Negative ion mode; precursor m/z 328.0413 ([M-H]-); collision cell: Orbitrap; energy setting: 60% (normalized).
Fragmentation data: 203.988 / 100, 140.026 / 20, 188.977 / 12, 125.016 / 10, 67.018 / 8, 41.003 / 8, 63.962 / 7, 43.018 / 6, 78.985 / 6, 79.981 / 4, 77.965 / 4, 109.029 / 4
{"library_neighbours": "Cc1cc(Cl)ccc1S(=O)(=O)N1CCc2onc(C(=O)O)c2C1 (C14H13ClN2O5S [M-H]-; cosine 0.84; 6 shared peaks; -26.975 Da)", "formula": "C14H16ClNO4S", "smiles": "Cc1c(Cl)cccc1S(=O)(=O)NCCC(O)c1ccco1"}
